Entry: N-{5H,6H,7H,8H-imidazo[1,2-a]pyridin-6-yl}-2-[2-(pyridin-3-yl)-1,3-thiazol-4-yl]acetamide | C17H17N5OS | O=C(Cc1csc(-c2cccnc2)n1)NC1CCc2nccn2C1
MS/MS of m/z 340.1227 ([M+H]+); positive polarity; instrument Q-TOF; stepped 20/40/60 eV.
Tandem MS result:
mz = 81.0447; rel_int = 0.04; id = C4H5N2+ | mz = 82.0526; rel_int = 0.07; id = C4H6N2+ | mz = 95.0604; rel_int = 0.14; id = C5H7N2+ | mz = 106.0527; rel_int = 0.06; id = C6H6N2+ | mz = 119.0608; rel_int = 0.07; id = C7H7N2+ | mz = 121.0764; rel_int = 0.30; id = C7H9N2+ | mz = 138.1031; rel_int = 0.14; id = C7H12N3+ | mz = 139.0871; rel_int = 0.08 | mz = 164.0823; rel_int = 0.12; id = C8H10N3O+ | mz = 175.0331; rel_int = 0.15; id = C9H7N2S+ | mz = 203.0279; rel_int = 0.06; id = C10H7N2OS+ | mz = 340.1230; rel_int = 1.00; id = C17H18N5OS+
